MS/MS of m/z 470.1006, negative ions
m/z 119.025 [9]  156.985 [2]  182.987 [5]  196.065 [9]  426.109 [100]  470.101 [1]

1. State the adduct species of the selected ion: [M+HCOO]-
2. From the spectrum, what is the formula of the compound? C19H18F3N3O3S
3. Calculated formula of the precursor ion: C20H19F3N3O5S-
4. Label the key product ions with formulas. 426.109 C19H19F3N3O3S-; 182.987 C6H3N2O3S-; 119.025 C6H3N2O-
5. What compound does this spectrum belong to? 2,2-dimethyl-1-({3-phenyl-[1,2]oxazolo[5,4-b]pyridin-5-yl}sulfonyl)-3-(trifluoromethyl)pyrrolidine
6. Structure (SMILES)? CC1(C)C(C(F)(F)F)CCN1S(=O)(=O)c1cnc2onc(-c3ccccc3)c2c1
7. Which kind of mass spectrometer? Bruker timsTOF Pro 2
8. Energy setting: 20/40/60 eV combined
9. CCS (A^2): 193.9
